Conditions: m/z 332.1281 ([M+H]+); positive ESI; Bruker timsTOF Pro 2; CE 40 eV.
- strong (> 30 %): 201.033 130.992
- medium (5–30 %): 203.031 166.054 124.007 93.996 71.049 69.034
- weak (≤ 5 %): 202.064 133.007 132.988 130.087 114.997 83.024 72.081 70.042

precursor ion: C13H22N3O5S+
formula: C13H21N3O5S
rdbe: 5
smiles: CCCN(CC(=O)OC)S(=O)(=O)c1cnn(C2CCOC2)c1
